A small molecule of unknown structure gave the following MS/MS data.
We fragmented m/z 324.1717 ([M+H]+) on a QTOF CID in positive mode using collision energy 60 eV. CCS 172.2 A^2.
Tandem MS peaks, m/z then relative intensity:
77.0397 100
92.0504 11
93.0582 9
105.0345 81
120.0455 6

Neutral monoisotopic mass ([M+H]+): 324.1717 - 1.0073 = 323.1644 Da
Note: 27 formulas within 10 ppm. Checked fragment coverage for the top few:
C16H22FN3O3 -0.3 ppm, 100%
C12H21N9S +1.1 ppm, 100%
C19H21N3O2 +3.2 ppm, 100%
C14H22ClN7 +5.9 ppm, 100%
Fragment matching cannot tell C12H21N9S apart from C19H21N3O2; the correct formula is C19H21N3O2 (+3.2 ppm, RDBE 11).
Explained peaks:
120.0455 C7H6NO+, loss of C12H16N2O
105.0345 C7H5O+, loss of C12H17N3O; benzoyl
93.0582 C6H7N+, loss of C13H15N2O2
92.0504 C6H6N+, loss of C13H16N2O2
77.0397 C6H5+, loss of C13H17N3O2; phenyl
Bond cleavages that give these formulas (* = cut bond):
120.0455 *C(=O)Cc1cccnc1
105.0345 *C(=O)c1ccccc1
93.0582 *Cc1cccnc1
92.0504 *Cc1cccnc1
Our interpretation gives 1-(4-benzoyl-1,4-diazepan-1-yl)-2-(pyridin-3-yl)ethan-1-one (C19H21N3O2): O=C(Cc1cccnc1)N1CCCN(C(=O)c2ccccc2)CC1
